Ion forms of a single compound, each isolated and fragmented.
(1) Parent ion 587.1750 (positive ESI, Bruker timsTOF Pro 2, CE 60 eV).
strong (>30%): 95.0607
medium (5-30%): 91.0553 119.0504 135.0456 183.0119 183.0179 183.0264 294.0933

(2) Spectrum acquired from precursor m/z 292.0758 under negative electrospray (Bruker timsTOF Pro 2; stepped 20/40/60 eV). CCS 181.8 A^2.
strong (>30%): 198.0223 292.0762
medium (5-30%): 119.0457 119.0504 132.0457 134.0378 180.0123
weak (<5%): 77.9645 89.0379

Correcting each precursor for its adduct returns 293.0839 from 587.1750 as [2M+H]+, 293.0831 from 292.0758 as [M-H]-.
- What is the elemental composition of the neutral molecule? C13H15N3O3S
- Major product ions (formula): from the [2M+H]+ precursor, 119.0504 C8H7O+; 95.0607 C5H7N2+; 91.0553 C7H7+
- Tentative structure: O=S(=O)(NCCc1cn[nH]c1)c1cccc2c1OCC2
